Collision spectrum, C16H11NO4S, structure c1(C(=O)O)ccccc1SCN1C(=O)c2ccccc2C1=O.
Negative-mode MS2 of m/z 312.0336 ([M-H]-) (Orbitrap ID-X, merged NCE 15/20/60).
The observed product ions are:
s, above 30% of base peak at m/z 109.011 146.024.
m, 5-30% at m/z 41.998 164.017 268.043 312.033.
